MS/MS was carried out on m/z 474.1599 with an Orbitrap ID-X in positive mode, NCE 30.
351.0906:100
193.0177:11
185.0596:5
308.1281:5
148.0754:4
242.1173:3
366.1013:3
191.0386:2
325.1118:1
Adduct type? [M+H]+
Formula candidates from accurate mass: C14H28FN7O6S2 (-0.1 ppm), C25H23N5O3S (+1.0 ppm), C28H19F4N3 (+2.4 ppm); 145 CHNOPSFCl formulas within 5 ppm
Empirical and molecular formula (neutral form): C25H23N5O3S
Connectivity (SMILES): COc1ccc(NC(=O)C2=C(C)Nc3nc(-c4cccs4)nn3C2c2ccccc2OC)cc1
